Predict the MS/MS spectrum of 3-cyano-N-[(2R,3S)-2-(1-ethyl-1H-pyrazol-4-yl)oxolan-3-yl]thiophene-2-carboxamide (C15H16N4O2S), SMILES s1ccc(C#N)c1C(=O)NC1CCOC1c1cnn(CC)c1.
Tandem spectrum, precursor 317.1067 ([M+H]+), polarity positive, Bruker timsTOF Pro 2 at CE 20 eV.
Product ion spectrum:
**Minor** 135.0916 [C8H11N2+],148.0227 [C8H6NS+],164.1188 [C9H14N3+],178.0325 [C9H8NOS+],219.0325,256.0909 [C14H14N3S+]
**Moderate** 97.0764 [C5H9N2+],135.9857 [C6H2NOS+],137.0712 [C7H9N2O+],147.0923 [C9H11N2+],165.1027 [C9H13N2O+],177.0485 [C9H9N2S+],191.0278 [C9H7N2OS+],203.0279 [C10H7N2OS+],223.0342,287.0968 [C14H15N4OS+],299.0964 [C15H15N4OS+]
**Major** 221.0385 [C10H9N2O2S+],317.1074 [C15H17N4O2S+]
Collision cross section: 172.4
